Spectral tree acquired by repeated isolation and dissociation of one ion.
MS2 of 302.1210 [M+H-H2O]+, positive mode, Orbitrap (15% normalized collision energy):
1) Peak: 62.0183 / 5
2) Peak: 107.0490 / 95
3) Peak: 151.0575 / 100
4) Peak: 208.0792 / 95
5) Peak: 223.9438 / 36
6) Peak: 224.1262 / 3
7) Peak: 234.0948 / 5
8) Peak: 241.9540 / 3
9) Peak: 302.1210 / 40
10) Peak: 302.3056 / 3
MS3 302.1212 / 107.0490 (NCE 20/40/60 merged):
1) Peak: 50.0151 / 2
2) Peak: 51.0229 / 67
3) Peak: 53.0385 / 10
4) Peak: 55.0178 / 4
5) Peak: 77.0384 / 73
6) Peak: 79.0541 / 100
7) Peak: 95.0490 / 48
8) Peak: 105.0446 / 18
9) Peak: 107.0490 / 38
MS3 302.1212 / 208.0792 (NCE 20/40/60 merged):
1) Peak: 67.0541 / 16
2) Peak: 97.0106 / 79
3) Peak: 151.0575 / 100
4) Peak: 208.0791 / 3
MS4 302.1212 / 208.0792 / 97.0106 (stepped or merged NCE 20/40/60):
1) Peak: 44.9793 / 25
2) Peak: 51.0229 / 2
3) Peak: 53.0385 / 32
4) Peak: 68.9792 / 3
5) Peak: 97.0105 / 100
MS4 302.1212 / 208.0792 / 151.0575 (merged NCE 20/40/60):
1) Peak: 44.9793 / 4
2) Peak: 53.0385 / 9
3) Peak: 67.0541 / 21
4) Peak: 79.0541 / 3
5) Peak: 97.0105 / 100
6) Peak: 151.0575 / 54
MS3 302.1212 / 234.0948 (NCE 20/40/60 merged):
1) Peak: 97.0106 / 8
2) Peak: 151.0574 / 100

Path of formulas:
C17H20NO2S+, minus C10H13NOS gives C7H7O+
C17H20NO2S+, minus C6H6O gives C11H14NOS+, minus C6H9NO gives C5H5S+
C17H20NO2S+, minus C6H6O gives C11H14NOS+, minus C2H3NO gives C9H11S+
C17H20NO2S+, minus C4H4O gives C13H16NOS+
FORMULA: C17H21NO3S
SMILES: O=C(NCCC(O)c1ccco1)C1(c2cccs2)CCCC1
